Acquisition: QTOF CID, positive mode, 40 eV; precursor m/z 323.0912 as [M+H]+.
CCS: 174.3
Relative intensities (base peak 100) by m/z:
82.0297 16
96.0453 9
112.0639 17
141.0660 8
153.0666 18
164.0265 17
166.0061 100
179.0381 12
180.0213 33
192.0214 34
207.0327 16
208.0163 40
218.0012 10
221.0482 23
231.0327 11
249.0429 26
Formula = C14H15ClN4O3
Smiles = c1(NCc2cc(=O)n(C)c(=O)n2C)cc(Cl)ccc1C(N)=O
Name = 4-chloro-2-{[(1,3-dimethyl-2,6-dioxo-1,2,3,6-tetrahydropyrimidin-4-yl)methyl]amino}benzamide
